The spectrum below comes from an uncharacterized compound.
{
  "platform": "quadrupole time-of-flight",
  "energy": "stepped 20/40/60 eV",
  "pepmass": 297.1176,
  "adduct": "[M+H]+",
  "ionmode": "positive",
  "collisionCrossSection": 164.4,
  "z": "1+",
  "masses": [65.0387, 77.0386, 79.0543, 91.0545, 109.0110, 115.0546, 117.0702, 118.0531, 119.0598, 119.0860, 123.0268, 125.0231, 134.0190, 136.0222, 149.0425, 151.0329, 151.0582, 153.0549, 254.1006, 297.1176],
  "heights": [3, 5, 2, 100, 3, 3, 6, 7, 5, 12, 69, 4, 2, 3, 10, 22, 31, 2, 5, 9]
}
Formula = C16H16N4S
Smiles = c1ccc(CCCSc2nnnn2-c2ccccc2)cc1
Name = 1-phenyl-5-[(3-phenylpropyl)sulfanyl]-1H-1,2,3,4-tetrazole
